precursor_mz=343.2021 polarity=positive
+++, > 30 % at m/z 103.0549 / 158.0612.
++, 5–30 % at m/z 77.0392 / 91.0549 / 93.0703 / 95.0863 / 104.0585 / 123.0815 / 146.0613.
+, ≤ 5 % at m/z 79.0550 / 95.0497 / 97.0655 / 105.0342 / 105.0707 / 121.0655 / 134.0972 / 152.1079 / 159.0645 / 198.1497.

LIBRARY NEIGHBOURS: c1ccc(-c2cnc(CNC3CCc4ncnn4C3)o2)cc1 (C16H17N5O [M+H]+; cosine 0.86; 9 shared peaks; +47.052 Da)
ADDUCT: [M+H]+
CANDIDATE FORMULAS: C13H32ClN4O2P (-0.9 ppm), C20H26N2O3 (+1.4 ppm), C10H27FN8O2S (-3.9 ppm), C13H31N2O6P (+8.3 ppm); 39 CHNOPSFCl formulas within 10 ppm
FORMULA: C20H26N2O3
PRECURSOR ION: C20H27N2O3+
DIAGNOSTIC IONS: 77.0392 = phenyl
SMILES: C1CC2(CCO1)C(NCc1ncc(-c3ccccc3)o1)CC2OCC
INSTRUMENT: Bruker timsTOF Pro 2
COLLISION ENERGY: 40 eV
CCS: 189.4
